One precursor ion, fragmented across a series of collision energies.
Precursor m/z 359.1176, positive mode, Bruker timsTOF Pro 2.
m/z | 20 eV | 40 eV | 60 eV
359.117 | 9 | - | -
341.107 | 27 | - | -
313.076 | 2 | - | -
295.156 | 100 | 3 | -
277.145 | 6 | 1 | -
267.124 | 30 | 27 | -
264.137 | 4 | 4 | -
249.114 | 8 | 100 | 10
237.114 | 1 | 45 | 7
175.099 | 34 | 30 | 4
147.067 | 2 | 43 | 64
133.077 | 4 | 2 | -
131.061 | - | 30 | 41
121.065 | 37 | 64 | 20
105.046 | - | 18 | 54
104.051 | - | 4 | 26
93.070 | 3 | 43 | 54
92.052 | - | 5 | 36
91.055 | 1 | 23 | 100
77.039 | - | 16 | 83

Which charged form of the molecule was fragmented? [M+H]+
Formula: C17H18N4O3S
What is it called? [4-({[4-ethyl-5-(pyridin-2-yl)-4H-1,2,4-triazol-3-yl]sulfonyl}methyl)phenyl]methanol
Give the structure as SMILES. CCn1c(-c2ccccn2)nnc1S(=O)(=O)Cc1ccc(CO)cc1
